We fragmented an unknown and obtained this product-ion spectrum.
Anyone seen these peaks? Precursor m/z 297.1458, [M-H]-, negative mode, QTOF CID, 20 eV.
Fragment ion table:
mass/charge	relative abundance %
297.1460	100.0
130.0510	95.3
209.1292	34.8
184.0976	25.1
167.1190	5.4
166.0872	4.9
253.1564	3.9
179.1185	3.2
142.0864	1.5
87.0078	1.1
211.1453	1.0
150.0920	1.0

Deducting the [M-H]- adduct from the precursor gives 297.1458 + 1.0073 = 298.1531 Da.
Note: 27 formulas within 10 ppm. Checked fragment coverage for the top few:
C14H22N2O5 +0.7 ppm, 100%
C8H23N6O4P +4.1 ppm, 100%
C10H18N8O3 +9.7 ppm, 100%
Coverage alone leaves C14H22N2O5 and C10H18N8O3 tied. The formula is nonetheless C14H22N2O5 (+0.7 ppm, RDBE 5).
Assign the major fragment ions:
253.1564 C13H21N2O3-, loss of carbon dioxide (CO2)
209.1292 C11H17N2O2-, loss of C3H4O3
184.0976 C9H14NO3-, loss of C5H7NO2
179.1185 C10H15N2O-, loss of C4H6O4
167.1190 C9H15N2O-, loss of C5H6O4
166.0872 C9H12NO2-, loss of C5H9NO3
130.0510 C5H8NO3-, loss of C9H13NO2
Structural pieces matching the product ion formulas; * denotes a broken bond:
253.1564 *C1CN(C(=O)C(NC(C)=O)C2CCCC2)CCO1
166.0872 *C(=O)C(NC(C)=O)C1CCCC1
130.0510 *N1CCOC(C(=O)O)C1
In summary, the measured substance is CC(=O)NC(C(=O)N1CCOC(C(=O)O)C1)C1CCCC1, of composition C14H22N2O5.
